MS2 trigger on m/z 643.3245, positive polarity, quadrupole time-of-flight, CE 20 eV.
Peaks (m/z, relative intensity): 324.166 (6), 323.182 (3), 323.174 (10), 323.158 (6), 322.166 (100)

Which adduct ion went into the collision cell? [2M+H]+. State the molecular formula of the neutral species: C18H19N5O. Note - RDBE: 12.
